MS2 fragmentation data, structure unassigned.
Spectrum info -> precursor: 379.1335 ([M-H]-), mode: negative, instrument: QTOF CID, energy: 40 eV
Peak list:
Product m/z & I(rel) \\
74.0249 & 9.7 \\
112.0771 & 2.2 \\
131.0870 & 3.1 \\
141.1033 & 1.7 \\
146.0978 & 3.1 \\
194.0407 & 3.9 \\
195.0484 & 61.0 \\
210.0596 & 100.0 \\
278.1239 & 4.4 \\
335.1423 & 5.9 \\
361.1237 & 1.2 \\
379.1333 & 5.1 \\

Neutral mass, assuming [M-H]-: 379.1335 + 1.0073 = 380.1408 Da.
122 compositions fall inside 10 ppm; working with C18H24N2O5S (+0.5 ppm; RDBE 8).
Product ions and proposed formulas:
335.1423 C17H23N2O3S-, loss of carbon dioxide (CO2)
278.1239 C15H20NO2S-, loss of C3H3NO3
210.0596 C10H12NO2S-, loss of C8H11NO3
195.0484 C10H11O2S-, loss of C8H12N2O3
74.0249 C2H4NO2-, loss of C16H19NO3S; glycinate
Conclusion: 2-{[1-(5,6,7,8-tetrahydronaphthalene-2-sulfonyl)piperidin-4-yl]formamido}acetic acid, C18H24N2O5S, O=C(O)CNC(=O)C1CCN(S(=O)(=O)c2ccc3c(c2)CCCC3)CC1.
